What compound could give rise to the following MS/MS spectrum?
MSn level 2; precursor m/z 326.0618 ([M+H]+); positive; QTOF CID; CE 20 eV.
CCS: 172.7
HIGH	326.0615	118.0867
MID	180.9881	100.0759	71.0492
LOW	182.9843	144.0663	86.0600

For [M+H]+ the neutral molecule weighs 326.0618 - 1.0073 = 325.0545.
Even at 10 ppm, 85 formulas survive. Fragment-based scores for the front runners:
C10H13F2N3O5S +0.4 ppm, 100%
C15H16ClNO3S +1.8 ppm, 100%
C9H11F3N5O3P -2.0 ppm, 100%
C14H16NO4PS +2.3 ppm, 100%
Coverage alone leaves C15H16ClNO3S and C10H13F2N3O5S tied. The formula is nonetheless C15H16ClNO3S (+1.8 ppm, RDBE 8).
Identify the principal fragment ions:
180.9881 C9H6ClS+, loss of C6H11NO3
144.0663 C6H10NO3+, loss of C9H7ClS
118.0867 C5H12NO2+, loss of C10H5ClOS
100.0759 C5H10NO+, loss of C10H7ClO2S
86.0600 C4H8NO+, loss of C11H9ClO2S
71.0492 C4H7O+, loss of C11H10ClNO2S
These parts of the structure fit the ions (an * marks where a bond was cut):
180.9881 *Cc1csc2ccc(Cl)cc12
144.0663 *C(=O)N1CC(O)(COC)C1
118.0867 *N1CC(O)(COC)C1
100.0759 *N1CC(*)(COC)C1
Top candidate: 2-(5-chloro-1-benzothiophen-3-yl)-1-[3-hydroxy-3-(methoxymethyl)azetidin-1-yl]ethan-1-one, C15H16ClNO3S, SMILES COCC1(O)CN(C(=O)Cc2csc3ccc(Cl)cc23)C1
